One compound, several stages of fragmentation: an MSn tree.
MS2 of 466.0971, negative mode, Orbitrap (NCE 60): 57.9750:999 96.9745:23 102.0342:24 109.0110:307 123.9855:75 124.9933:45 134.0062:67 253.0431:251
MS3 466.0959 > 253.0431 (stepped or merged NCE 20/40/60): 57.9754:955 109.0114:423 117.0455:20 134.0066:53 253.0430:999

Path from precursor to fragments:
C25H16N5O3S- -(C11H7N3O2)-> C14H9N2OS-
adduct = [M-H]-
formula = C25H17N5O3S
smiles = O=C(NN=Cc1ccc(Sc2nc3ccccc3c(=O)n2-c2ccccc2)o1)c1ccncc1
